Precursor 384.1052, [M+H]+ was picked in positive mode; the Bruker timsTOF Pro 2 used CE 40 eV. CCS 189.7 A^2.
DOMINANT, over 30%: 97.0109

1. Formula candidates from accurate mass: C16H21N3O4S2 (+1.5 ppm), C13H14FN7O6 (-2.7 ppm), C10H22N7O3PS2 (+4.2 ppm), C22H16F3NS (+6.2 ppm), C10H17F4N3O8 (+7.2 ppm); 143 CHNOPSFCl formulas within 10 ppm
2. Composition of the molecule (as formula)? C16H21N3O4S2
3. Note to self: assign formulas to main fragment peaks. 97.0109 C5H5S+
4. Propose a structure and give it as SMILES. CCn1cc(S(=O)(=O)N2CCN(Cc3cccs3)CC2)cc1C(=O)O
